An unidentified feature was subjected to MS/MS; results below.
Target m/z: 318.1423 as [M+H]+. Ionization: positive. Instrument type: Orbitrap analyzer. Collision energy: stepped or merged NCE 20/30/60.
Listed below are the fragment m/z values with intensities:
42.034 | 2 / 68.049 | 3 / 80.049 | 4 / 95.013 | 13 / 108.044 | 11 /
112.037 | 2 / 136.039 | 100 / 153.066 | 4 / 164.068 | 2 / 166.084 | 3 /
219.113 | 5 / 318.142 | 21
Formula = C14H18F3N3O2
Smiles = Cn1cc(C(=O)NC2CCN(CC(F)(F)F)CC2)ccc1=O
